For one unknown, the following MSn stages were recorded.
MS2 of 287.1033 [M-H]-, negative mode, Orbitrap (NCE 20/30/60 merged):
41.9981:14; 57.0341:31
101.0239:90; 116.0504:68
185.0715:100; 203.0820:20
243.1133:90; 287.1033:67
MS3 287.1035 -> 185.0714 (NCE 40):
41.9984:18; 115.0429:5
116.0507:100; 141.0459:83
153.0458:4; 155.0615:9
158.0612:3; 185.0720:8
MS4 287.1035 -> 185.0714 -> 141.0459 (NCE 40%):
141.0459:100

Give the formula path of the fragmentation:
C15H15N2O4- -(C4H6O3)-> C11H9N2O- -(C2H4O)-> C9H5N2-
- Anyone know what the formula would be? C15H16N2O4
- Annotated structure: c12cccc(C(=O)N3CCOCC3CC(=O)O)c1[nH]cc2
